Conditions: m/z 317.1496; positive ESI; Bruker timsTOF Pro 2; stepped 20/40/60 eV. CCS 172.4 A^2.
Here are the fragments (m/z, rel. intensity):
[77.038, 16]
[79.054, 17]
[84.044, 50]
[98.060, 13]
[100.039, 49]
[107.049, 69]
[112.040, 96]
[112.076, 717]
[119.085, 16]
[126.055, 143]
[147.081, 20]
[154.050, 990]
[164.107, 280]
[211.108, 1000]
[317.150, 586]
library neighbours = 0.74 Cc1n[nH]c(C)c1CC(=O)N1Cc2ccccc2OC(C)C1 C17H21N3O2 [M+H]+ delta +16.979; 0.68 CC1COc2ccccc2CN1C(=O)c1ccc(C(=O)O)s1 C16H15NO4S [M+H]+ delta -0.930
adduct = [M+H]+
formula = C17H20N2O4
fragments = 211.108 C10H15N2O3+; 164.107 C10H14NO+; 154.050 C7H8NO3+; 126.055 C6H8NO2+; 112.076 C6H10NO+; 112.040 C5H6NO2+; 107.049 C7H7O+; 84.044 C4H6NO+
smiles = CC1CN(C(=O)CCN2C(=O)CCC2=O)Cc2ccccc2O1
name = 1-[3-(2-methyl-2,3,4,5-tetrahydro-1,4-benzoxazepin-4-yl)-3-oxopropyl]pyrrolidine-2,5-dione
